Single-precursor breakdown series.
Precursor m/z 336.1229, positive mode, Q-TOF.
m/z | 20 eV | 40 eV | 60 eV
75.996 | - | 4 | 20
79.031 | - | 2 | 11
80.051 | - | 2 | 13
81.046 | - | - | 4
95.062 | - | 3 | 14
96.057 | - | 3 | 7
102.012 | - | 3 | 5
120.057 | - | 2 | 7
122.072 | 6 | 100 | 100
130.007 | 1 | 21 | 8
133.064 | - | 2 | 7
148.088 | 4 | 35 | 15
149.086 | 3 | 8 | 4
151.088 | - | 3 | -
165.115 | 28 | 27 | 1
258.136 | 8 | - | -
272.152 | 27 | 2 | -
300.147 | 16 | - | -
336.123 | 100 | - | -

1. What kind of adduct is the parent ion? [M+H]+
2. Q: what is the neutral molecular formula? C15H18ClN5O2
3. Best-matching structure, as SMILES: Cc1noc(Cl)c1CCC(=O)N1CCN(c2ncccn2)CC1
